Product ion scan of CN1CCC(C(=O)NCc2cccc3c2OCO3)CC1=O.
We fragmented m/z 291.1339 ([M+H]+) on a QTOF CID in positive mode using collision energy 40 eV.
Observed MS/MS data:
>30%	135.0444 [C8H7O2+]
5-30%	77.0387 [C6H5+] 79.0543 [C6H7+] 105.0335 [C7H5O+]
<5%	112.0758 [C6H10NO+] 140.0707 [C7H10NO2+]
CCS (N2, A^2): 166.8
